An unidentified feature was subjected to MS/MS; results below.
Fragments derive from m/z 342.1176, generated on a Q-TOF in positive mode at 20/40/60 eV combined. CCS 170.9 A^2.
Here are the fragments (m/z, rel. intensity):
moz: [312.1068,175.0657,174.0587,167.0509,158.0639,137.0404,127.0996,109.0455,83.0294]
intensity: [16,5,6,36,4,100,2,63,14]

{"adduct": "[M+H]+", "neutral_mass": "341.1097", "precursor_ion": "C16H21FNO4S+", "fragments": "167.0509 C9H8FO2+, 137.0404 C8H6FO+, 109.0455 C7H6F+", "diagnostic_ions": "109.0455 = fluorobenzyl", "formula": "C16H20FNO4S", "rdbe": "7", "groups": "amide; benzene ring; aryl fluoride", "smiles": "O=C(CS(=O)Cc1cc(F)cc2c1OCOC2)NC1CCCC1"}
